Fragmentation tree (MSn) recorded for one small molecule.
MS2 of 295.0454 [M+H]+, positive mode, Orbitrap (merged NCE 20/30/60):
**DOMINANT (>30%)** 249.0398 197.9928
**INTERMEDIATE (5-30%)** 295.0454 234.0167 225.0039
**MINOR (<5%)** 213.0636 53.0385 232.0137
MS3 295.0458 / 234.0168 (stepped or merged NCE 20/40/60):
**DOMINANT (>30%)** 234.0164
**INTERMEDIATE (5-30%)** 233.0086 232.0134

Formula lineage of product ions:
C11H11ClF3N2O2+, minus C2H5O2 gives C9H6ClF3N2+
FORMULA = C11H10ClF3N2O2
SMILES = O=C(O)C1CCCN1c1ncc(C(F)(F)F)cc1Cl
